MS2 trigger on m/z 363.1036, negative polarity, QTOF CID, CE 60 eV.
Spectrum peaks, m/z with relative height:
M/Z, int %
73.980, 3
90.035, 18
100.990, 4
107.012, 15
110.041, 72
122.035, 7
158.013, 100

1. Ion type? [M-H]-
2. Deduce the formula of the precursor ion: C17H17ClFN4O2-
3. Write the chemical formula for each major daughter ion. 158.013 C5H5ClN3O-, 122.035 C5H4N3O-, 110.041 C6H5FN-, 100.990 C3H2ClN2-, 90.035 C6H4N-
4. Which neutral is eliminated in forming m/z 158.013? C12H12FNO
5. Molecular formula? C17H18ClFN4O2
6. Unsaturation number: 10
7. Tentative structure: Cn1ncc(N2CCC(C(=O)Nc3cccc(F)c3)CC2)c(Cl)c1=O
8. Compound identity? 1-(5-chloro-1-methyl-6-oxo-1,6-dihydropyridazin-4-yl)-N-(3-fluorophenyl)piperidine-4-carboxamide
